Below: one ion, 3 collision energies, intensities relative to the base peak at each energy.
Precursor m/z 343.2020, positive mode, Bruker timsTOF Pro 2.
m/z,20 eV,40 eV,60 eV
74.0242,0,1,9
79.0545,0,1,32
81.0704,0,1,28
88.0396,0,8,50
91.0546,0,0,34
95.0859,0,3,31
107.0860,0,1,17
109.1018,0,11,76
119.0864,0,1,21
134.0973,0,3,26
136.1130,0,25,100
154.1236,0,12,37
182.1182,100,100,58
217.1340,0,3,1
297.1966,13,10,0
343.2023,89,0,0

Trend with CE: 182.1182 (C10H16NO2+) dominant early, 136.1130 (C9H14N+) dominant late.
Question: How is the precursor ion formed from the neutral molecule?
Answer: [M+H]+
Question: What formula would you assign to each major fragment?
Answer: 297.1966 C19H25N2O+, 182.1182 C10H16NO2+, 154.1236 C9H16NO+, 136.1130 C9H14N+, 134.0973 C9H12N+, 119.0864 C9H11+, 109.1018 C8H13+, 107.0860 C8H11+
Question: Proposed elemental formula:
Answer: C20H26N2O3
Question: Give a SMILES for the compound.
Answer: CC1Cc2ccccc2N1C(=O)CN1C(C(=O)O)CC2CCCCC21
